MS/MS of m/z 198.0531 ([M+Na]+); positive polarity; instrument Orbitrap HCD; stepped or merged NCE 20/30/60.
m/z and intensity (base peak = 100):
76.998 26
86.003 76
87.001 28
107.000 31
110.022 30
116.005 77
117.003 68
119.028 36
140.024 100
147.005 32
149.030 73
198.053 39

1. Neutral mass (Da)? 175.0633
2. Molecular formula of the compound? C10H9NO2
3. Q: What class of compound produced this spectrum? Isoquinolines and derivatives / Isoquinolones and derivatives
4. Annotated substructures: methoxy, benzene ring, pyridine
5. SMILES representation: COc1c[nH]c(=O)c2ccccc12
6. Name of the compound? 4-methoxy-2h-isoquinolin-1-one
